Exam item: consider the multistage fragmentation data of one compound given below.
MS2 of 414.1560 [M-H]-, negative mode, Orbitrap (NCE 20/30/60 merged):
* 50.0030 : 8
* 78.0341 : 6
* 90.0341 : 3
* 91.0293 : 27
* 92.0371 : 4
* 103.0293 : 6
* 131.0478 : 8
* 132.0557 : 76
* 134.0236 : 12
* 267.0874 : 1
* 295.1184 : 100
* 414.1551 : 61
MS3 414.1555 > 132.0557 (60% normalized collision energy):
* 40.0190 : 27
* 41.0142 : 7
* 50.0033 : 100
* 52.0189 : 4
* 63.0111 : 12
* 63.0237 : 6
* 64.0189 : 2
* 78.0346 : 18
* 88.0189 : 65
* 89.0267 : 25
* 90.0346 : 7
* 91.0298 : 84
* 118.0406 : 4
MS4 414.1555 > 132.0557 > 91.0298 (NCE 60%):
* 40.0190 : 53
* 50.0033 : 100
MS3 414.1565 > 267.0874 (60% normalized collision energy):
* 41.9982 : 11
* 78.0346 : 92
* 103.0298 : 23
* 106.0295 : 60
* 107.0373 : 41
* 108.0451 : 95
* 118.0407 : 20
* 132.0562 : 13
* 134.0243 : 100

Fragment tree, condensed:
C23H20N5O3- -(C16H14N2O3)-> C7H6N3- -(C2H3N)-> C5H3N2-
C23H20N5O3- -(C9H9NO)-> C14H11N4O2-
Q: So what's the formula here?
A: C23H21N5O3
Q: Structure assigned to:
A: 3-{[(4-ETHOXYPHENYL)CARBAMOYL]METHYL}-N-PHENYL-[1,2,4]TRIAZOLO[4,3-A]PYRIDINE-6-CARBOXAMIDE
Q: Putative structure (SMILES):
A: n1nc2ccc(C(=O)Nc3ccccc3)cn2c1CC(=O)Nc1ccc(OCC)cc1
